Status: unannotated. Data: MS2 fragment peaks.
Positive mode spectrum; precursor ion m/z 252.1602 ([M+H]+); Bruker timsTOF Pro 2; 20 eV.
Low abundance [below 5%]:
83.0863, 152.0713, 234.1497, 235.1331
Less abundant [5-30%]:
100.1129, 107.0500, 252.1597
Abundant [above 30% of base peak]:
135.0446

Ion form [M+H]+; neutral M computed as 252.1602 - 1.0073 = 251.1529.
With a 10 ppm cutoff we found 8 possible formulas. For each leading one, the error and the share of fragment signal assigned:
C7H21N7OS +0.4 ppm, 95%
C14H21NO3 +3.1 ppm, 100%
C9H22ClN5O +6.5 ppm, 95%
C7H18FN7O2 +9.2 ppm, 95%
Fragment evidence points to C14H21NO3; deviation +3.1 ppm, 5 rings plus double bonds.
Key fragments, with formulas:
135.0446 C8H7O2+, loss of C6H15NO; methylenedioxybenzyl or methoxybenzoyl
107.0500 C7H7O+, loss of C7H15NO2
100.1129 C6H14N+, loss of C8H8O3
83.0863 C6H11+, loss of C8H11NO3
Here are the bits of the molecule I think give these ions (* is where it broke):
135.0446 *C(=O)c1cccc(OC)c1
107.0500 *c1cccc(OC)c1
100.1129 *CC(CC(C)C)N*
83.0863 *CC(*)CC(C)C
Result: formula C14H21NO3, SMILES COc1cccc(C(=O)NC(CO)CC(C)C)c1
